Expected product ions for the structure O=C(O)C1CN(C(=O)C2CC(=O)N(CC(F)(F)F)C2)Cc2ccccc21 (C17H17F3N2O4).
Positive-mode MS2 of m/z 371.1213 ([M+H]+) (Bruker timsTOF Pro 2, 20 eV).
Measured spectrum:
130.065[2] = C9H8N+, 132.081[18], 133.066[2], 161.059[2] = C10H9O2+, 178.087[5], 211.071[4] = C9H11N2O4+, 214.086[9] = C13H12NO2+, 232.097[9] = C13H14NO3+, 260.092[18] = C14H14NO4+, 325.116[100] = C16H16F3N2O2+
353.109[2] = C17H16F3N2O3+, 371.122[35] = C17H18F3N2O4+
